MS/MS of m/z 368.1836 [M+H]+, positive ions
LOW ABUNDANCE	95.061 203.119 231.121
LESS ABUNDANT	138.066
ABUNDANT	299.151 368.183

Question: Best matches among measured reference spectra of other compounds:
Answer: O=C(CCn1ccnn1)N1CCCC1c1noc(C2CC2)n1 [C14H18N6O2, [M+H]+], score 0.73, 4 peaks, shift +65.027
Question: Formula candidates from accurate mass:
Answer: C18H21N7O2 (+1.8 ppm), C20H30ClNOS (+7.2 ppm), C26H22FN (+7.3 ppm), C23H21N5 (-9.2 ppm); 55 CHNOPSFCl formulas within 10 ppm
Question: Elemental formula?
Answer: C18H21N7O2
Question: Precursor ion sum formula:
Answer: C18H22N7O2+
Question: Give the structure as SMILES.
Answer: CC(C(=O)Nc1cccc(NC(=O)CCCn2cncn2)c1)n1cccn1
Question: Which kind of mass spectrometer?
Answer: Bruker timsTOF Pro 2
Question: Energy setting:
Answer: 20 eV
Question: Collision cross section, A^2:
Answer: 183.1
